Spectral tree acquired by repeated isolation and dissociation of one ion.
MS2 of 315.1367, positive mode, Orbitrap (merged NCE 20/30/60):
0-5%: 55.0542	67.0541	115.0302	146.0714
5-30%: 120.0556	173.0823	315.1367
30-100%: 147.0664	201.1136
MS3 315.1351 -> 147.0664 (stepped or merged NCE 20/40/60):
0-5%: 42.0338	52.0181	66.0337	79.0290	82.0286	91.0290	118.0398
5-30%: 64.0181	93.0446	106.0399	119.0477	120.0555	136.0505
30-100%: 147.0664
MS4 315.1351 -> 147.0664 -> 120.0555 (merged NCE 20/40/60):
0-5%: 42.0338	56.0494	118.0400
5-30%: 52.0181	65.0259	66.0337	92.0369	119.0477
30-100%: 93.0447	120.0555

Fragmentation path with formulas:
C15H16FN6O+ -(C8H9FN2O)-> C7H7N4+ -(CHN)-> C6H6N3+
{"adduct": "[M+H]+", "formula": "C15H15FN6O", "smiles": "n1ccn2nccc2c1N1CCC(Oc2ncc(F)cn2)CC1"}
